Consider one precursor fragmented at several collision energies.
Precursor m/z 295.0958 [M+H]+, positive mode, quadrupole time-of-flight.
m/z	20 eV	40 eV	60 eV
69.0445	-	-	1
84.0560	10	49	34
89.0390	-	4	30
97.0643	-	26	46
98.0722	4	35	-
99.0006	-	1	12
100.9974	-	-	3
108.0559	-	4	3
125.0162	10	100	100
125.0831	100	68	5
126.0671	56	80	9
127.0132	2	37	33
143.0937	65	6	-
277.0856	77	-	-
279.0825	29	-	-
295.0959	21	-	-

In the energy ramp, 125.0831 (C5H9N4+) starts as the base peak and 125.0162 (C7H6Cl+) ends as it.
Question: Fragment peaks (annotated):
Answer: 277.0856 C13H14ClN4O+; 143.0937 C5H11N4O+; 126.0671 C5H8N3O+; 125.0831 C5H9N4+; 125.0162 C7H6Cl+; 98.0722 C4H8N3+; 89.0390 C7H5+; 84.0560 C3H6N3+
Question: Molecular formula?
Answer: C13H15ClN4O2
Question: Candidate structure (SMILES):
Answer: Cc1nc(C(CO)NC(=O)Cc2ccc(Cl)cc2)n[nH]1
